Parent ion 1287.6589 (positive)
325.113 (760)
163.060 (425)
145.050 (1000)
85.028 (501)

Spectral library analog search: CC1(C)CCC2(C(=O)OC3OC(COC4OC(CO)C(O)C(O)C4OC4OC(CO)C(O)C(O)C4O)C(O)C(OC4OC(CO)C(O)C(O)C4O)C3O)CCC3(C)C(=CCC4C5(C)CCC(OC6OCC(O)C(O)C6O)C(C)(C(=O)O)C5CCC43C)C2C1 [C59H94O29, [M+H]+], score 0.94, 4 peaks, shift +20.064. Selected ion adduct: [M+H]+. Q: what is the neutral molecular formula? C60H102O29. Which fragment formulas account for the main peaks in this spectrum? 325.113 C12H21O10+, 145.050 C6H9O4+, 85.028 C4H5O2+. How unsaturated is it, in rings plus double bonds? 10. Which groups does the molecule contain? alcohol, glycoside, steroid-type tetracycle. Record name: Mogroside V. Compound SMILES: CC(CCC(OC1OC(COC2OC(CO)C(O)C(O)C2O)C(O)C(O)C1OC1OC(CO)C(O)C(O)C1O)C(C)(C)O)C1CCC2(C)C3CC=C4C(CCC(OC5OC(COC6OC(CO)C(O)C(O)C6O)C(O)C(O)C5O)C4(C)C)C3(C)C(O)CC12C. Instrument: Orbitrap ID-X. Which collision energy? NCE 20.
